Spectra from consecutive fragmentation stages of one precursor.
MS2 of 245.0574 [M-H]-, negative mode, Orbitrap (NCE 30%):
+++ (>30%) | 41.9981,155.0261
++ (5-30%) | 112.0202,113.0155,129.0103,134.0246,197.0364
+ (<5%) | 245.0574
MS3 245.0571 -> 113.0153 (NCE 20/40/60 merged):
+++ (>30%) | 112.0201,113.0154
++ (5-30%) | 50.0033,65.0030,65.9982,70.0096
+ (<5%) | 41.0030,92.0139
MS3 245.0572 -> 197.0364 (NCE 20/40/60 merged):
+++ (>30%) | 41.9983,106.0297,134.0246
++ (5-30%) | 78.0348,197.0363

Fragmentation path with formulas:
C9H10FN2O5- -(C5H8O4)-> C4H2FN2O-
C9H10FN2O5- -(CH4O2)-> C8H6FN2O3-
{"formula": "C9H11FN2O5", "name": "floxuridine", "smiles": "O=c1[nH]c(=O)n(C2CC(O)C(CO)O2)cc1F"}
